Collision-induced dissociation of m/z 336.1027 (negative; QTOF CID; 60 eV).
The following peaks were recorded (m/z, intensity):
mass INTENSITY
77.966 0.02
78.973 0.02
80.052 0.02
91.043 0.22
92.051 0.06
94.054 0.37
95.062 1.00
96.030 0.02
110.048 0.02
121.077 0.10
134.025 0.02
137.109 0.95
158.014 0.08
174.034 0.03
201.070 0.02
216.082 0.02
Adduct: [M-H]-
Formula: C15H19N3O4S
Smiles: Cc1nn(C(C)C)c(C)c1S(=O)(=O)Nc1cccc(C(=O)O)c1
